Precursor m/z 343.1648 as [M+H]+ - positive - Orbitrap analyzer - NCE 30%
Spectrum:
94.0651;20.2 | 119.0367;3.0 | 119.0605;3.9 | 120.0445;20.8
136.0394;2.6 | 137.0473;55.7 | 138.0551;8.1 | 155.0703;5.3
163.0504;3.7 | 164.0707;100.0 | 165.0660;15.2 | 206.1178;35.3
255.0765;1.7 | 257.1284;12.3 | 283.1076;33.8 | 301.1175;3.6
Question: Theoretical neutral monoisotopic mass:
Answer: 342.1580
Question: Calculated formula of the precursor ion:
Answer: C19H23N2O4+
Question: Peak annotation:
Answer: 206.1178 C12H16NO2+; 164.0707 C9H10NO2+; 137.0473 C7H7NO2+
Question: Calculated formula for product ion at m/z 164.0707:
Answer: C9H10NO2+
Question: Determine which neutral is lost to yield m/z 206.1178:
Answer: C7H7NO2
Question: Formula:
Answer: C19H22N2O4
Question: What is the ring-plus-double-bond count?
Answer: 10
Question: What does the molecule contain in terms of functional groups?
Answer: carboxylic acid; aniline nitrogen; benzene ring
Question: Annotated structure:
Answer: CCOc1cc(C=NNc2ccccc2C(=O)O)ccc1OC(C)C
